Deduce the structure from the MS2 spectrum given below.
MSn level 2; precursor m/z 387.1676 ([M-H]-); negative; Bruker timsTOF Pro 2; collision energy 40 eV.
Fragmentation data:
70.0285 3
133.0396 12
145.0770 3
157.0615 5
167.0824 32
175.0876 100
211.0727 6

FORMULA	C19H24N4O5
SMILES	CCCn1c(=O)n(CCC(=O)N2CCNC(=O)C2CC(=O)O)c2ccccc21
NAME	2-{3-oxo-1-[3-(2-oxo-3-propyl-2,3-dihydro-1H-1,3-benzodiazol-1-yl)propanoyl]piperazin-2-yl}acetic acid
